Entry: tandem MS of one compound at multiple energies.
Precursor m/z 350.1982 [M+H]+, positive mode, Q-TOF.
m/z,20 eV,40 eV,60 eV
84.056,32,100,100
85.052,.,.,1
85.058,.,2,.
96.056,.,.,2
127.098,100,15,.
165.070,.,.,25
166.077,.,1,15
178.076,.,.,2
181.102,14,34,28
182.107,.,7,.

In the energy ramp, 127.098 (C5H11N4+) starts as the base peak and 84.056 (C3H6N3+) ends as it.
What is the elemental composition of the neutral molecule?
C20H23N5O
SMILES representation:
Cc1cccc(-c2ccc(CNC(=O)N(C)Cc3ncnn3C)cc2)c1
What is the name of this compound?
3-methyl-3-[(1-methyl-1H-1,2,4-triazol-5-yl)methyl]-1-({3'-methyl-[1,1'-biphenyl]-4-yl}methyl)urea
